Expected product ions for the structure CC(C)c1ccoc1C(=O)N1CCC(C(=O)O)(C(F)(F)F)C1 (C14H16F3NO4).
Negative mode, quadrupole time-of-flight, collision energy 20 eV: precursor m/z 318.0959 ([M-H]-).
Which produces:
Dominant (above 30% of base peak)	214.088 [C13H12NO2-]	274.106 [C13H15F3NO2-]
Intermediate (5-30%)	155.050	171.033 [C7H6FNO3-]	186.093	215.093 [C11H12F3N-]	318.098 [C14H15F3NO4-]
CCS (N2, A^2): 271.2
